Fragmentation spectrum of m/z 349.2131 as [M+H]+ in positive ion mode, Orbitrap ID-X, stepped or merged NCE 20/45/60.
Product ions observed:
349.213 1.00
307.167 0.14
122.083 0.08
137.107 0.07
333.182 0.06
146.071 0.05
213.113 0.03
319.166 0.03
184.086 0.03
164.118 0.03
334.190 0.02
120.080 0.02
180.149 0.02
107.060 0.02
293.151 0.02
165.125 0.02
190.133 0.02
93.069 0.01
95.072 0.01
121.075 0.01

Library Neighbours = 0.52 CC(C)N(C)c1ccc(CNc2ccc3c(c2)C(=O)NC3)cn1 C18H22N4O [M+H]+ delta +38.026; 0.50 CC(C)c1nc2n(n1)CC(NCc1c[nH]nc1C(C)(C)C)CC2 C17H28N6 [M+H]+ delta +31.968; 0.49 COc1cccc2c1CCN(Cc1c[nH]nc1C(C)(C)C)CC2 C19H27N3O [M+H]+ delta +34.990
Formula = C20H24N6
Smiles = N1(c2ccc(C#N)nc2)CC2CN(c3ccc(C(C)(C)C)nn3)CC2C1
